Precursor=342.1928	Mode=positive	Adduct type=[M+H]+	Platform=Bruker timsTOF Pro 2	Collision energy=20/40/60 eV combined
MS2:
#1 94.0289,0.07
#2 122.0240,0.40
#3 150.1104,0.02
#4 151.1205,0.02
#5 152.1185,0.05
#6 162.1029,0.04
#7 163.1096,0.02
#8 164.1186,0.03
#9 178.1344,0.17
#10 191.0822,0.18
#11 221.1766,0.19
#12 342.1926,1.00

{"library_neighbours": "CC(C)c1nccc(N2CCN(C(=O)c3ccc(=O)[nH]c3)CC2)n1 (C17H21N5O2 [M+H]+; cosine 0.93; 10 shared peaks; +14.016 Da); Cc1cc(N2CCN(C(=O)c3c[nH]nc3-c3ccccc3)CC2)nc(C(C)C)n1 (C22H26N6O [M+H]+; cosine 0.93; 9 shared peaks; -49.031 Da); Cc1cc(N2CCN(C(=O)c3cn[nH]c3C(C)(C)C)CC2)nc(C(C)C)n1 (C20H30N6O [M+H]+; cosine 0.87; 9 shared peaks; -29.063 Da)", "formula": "C18H23N5O2", "precursor_ion": "C18H24N5O2+", "fragments": "221.1766 C12H21N4+, 191.0822 C10H11N2O2+, 178.1344 C10H16N3+, 122.0240 C6H4NO2+, 94.0289 C5H4NO+", "rdbe": "10", "groups": "amide; pyridine; piperazine; pyrimidine", "smiles": "Cc1cc(N2CCN(C(=O)c3ccc(O)nc3)CC2)nc(C(C)C)n1"}
